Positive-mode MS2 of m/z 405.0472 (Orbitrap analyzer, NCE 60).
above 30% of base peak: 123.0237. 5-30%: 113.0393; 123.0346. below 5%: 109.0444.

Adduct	[M+H]+
Formula	C19H14ClFN2O3S
Diagnostic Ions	109.0444 = fluorobenzyl
Smiles	COc1ccc(-n2ccnc(SCC(=O)c3ccc(F)cc3)c2=O)cc1Cl
